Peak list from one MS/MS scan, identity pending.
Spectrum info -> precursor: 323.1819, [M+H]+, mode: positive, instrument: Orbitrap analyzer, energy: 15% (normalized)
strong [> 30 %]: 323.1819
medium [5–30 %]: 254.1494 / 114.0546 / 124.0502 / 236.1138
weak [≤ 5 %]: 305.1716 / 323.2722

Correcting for [M+H]+, the parent compound comes out at 323.1819 - 1.0073 = 322.1746 Da.
Within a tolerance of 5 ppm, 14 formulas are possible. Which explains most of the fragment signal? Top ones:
C9H23ClN10O +0.4 ppm, 54%
C13H26N2O7 +1.9 ppm, 41%
C14H22N6O3 -2.2 ppm, 100%
C14H25ClF2N4 +3.2 ppm, 51%
Annotation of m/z 114.0546 as C5H8NO2+ requires C14H22N6O3; C9H23ClN10O cannot supply it.
Consensus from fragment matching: C14H22N6O3 (-2.2 ppm error, RDBE 7).
Consistent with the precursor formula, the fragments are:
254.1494 C12H20N3O3+, loss of C2H3N3
236.1138 C10H14N5O2+, loss of morpholine (C4H9NO)
124.0502 C5H6N3O+, loss of C9H17N3O2
114.0546 C5H8NO2+, loss of C9H15N5O
The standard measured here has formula C14H22N6O3 and structure O=C(CCn1cncn1)N1CCN(C(=O)N2CCOCC2)CC1.
